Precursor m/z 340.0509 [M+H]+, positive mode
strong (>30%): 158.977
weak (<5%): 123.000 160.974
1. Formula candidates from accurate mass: C10H12F2N3O6P (+1.3 ppm), C16H15Cl2NO3 (+2.1 ppm), C10H14ClN3O8 (-9.8 ppm); 106 CHNOPSFCl formulas within 10 ppm
2. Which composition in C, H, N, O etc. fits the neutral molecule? C16H15Cl2NO3
3. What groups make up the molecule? amide; alcohol; benzene ring; aryl chloride
4. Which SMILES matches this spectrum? O=C(NCCO)c1ccc(OCc2ccc(Cl)c(Cl)c2)cc1
5. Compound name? 4-[(3,4-dichlorophenyl)methoxy]-N-(2-hydroxyethyl)benzamide
6. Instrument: Bruker timsTOF Pro 2
7. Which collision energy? 40 eV
8. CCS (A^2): 186.7
